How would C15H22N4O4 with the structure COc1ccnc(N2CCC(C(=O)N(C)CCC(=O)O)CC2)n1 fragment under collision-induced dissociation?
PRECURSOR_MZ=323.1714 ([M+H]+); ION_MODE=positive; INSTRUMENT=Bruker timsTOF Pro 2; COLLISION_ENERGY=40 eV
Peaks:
mass/charge	RelativeIntensity
109.0401	9
123.0920	2
126.0666	3
138.0668	89
164.0825	37
176.0830	5
177.0892	3
190.0982	8
191.1052	6
192.1140	100
198.1128	4
202.0978	6
220.1088	46
